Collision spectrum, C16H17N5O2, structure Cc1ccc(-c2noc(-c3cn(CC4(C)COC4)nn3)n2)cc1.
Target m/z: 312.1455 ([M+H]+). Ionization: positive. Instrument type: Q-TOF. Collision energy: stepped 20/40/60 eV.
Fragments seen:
> 30 % | 200.0825,180.0779,133.0766,91.0547
5–30 % | 312.1471,159.0559,145.0766,139.0875,118.0659,112.0762,94.0655,85.0653
